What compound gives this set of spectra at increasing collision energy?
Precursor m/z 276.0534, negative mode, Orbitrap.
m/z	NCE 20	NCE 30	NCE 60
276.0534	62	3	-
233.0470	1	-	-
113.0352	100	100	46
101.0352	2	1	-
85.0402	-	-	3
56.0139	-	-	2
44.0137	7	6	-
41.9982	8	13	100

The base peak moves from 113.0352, C4H5N2O2-, at the lowest energy to 41.9982, CNO-, at the highest.
- Give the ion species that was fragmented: [M-H]-
- Identify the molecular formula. C13H12ClN3O2
- Assign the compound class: Azolidines / Imidazolidines
- Inferred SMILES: CN1C(=O)NC(Cc2c[nH]c3c(Cl)cccc23)C1=O
- Name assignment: Necrostatin 2
